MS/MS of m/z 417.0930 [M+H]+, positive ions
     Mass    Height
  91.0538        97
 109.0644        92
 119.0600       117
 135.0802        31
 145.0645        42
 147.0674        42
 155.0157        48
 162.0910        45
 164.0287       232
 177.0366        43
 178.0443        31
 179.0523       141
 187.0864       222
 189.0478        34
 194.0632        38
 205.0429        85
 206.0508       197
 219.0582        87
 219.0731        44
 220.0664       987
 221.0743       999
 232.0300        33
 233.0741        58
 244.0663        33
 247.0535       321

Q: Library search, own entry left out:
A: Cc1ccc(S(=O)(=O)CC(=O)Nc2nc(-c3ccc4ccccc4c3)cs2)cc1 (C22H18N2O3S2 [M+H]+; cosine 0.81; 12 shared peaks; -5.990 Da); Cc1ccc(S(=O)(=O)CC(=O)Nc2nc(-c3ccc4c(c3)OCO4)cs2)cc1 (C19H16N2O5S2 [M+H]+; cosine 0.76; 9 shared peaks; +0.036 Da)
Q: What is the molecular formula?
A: C20H20N2O4S2
Q: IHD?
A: 12
Q: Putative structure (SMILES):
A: COc1ccc(-c2nc(NC(=O)CS(=O)(=O)c3ccc(C)cc3)sc2C)cc1
Q: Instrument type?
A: Orbitrap ID-X
Q: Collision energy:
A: NCE 60%
